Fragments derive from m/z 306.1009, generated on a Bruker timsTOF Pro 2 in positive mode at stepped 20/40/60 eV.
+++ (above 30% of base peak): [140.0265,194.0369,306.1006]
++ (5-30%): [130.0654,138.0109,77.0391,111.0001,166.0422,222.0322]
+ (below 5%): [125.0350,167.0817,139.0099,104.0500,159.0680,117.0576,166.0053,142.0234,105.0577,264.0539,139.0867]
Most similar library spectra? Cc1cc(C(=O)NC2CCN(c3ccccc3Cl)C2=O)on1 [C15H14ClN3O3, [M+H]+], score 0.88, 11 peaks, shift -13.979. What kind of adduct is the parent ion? [M+H]+. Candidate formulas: C7H18Cl2FN7O (+0.8 ppm), C15H16ClN3O2 (+1.7 ppm), C11H22Cl2FNO3 (-8.0 ppm), C12H20ClN3O2S (-9.3 ppm); 50 CHNOPSFCl formulas within 10 ppm. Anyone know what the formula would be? C15H16ClN3O2. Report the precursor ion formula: C15H17ClN3O2+. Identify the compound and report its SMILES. C1(=O)CC(c2nc(C(C)C)no2)CN1c1ccccc1Cl.
